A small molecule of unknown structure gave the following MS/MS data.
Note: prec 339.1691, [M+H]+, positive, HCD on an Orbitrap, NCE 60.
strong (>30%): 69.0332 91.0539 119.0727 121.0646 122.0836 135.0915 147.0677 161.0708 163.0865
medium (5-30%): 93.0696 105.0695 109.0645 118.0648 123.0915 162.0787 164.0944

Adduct [M+H]+ -> M = 339.1691 - 1.0073 = 338.1618 Da
Elemental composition C20H22N2O3 (-3.6 ppm, RDBE 11), picked from 25 formulas within 5 ppm.
The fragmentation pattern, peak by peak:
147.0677 C9H9NO+, loss of C11H14NO2
135.0915 C8H11N2+, loss of C12H12O3
122.0836 C7H10N2+, loss of C13H13O3
91.0539 C7H7+, loss of C13H16N2O3
69.0332 C4H5O+, loss of C16H18N2O2
Candidate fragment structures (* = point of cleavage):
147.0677 *CC(=O)Nc1ccc(C)c(*)c1
122.0836 *Nc1ccc(C)c(N*)c1
91.0539 *c1ccccc1C
69.0332 *C(=O)C1CC1
Candidate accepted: Cc1ccc(NC(=O)COc2ccccc2C)cc1NC(=O)C1CC1, C20H22N2O3.
